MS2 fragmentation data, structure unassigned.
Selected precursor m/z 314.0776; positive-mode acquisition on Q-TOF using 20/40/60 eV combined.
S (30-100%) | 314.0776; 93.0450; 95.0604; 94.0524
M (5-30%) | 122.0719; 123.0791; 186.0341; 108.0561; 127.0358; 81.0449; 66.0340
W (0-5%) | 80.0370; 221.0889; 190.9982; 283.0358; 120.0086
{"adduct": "[M+H]+", "neutral_mass": "313.0697", "precursor_ion": "C13H14F2N3O2S+", "fragments": "190.9982 C7H5F2O2S+; 127.0358 C7H5F2+; 108.0561 C5H6N3+; 95.0604 C5H7N2+; 94.0524 C5H6N2+; 93.0450 C5H5N2+; 81.0449 C4H5N2+; 80.0370 C4H4N2+", "formula": "C13H13F2N3O2S", "rdbe": "8", "groups": "sulfonamide; benzene ring; aryl fluoride", "smiles": "Cc1cc(F)c(S(=O)(=O)N(C)Cc2cnccn2)cc1F", "name": "2,5-difluoro-N,4-dimethyl-N-[(pyrazin-2-yl)methyl]benzene-1-sulfonamide"}
